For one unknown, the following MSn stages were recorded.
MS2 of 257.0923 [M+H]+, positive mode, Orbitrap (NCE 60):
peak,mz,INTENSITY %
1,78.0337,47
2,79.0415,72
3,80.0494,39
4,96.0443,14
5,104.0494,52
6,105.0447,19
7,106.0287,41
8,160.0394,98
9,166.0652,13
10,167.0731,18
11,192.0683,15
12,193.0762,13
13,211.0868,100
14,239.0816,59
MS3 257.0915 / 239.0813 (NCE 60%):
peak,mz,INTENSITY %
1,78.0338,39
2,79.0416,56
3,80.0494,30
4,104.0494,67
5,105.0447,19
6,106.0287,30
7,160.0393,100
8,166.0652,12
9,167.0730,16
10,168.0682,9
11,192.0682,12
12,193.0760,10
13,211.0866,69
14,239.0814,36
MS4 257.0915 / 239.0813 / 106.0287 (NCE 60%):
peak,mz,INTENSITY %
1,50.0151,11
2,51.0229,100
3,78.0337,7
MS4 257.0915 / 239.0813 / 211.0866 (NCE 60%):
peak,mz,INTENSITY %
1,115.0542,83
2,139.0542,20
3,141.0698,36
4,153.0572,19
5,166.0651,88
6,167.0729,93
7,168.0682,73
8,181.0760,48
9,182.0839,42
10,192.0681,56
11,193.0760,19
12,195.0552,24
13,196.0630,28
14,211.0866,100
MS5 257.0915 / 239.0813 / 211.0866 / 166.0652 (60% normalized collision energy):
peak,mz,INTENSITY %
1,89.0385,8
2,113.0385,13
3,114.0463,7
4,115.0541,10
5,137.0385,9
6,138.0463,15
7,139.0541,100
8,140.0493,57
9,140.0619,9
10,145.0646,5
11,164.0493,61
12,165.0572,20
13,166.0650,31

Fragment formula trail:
C14H13N2O3+, minus H2O gives C14H11N2O2+, minus C8H7NO gives C6H4NO+
C14H13N2O3+, minus H2O gives C14H11N2O2+, minus CO gives C13H11N2O+, minus CH3NO gives C12H8N+
1. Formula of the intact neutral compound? C14H12N2O3
2. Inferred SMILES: Cc1cccc(C(=O)O)c1NC(=O)c1ccncc1
